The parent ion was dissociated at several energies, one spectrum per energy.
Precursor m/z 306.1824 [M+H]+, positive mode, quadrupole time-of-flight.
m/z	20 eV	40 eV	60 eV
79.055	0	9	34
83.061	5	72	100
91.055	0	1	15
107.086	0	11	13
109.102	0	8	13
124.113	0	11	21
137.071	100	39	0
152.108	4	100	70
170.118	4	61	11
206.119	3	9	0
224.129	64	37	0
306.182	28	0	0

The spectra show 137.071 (C7H9N2O+) as the strongest signal at low energy, with 83.061 (C4H7N2+) taking its place at high energy.
1. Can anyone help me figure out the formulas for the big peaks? 224.129 C12H18NO3+, 170.118 C9H16NO2+, 152.108 C9H14NO+, 137.071 C7H9N2O+, 124.113 C8H14N+, 109.102 C8H13+, 107.086 C8H11+, 91.055 C7H7+
2. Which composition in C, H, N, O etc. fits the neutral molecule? C16H23N3O3
3. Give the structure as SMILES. Cc1cnn(CCC(=O)N2CCC(C(=O)O)C3CCCC32)c1
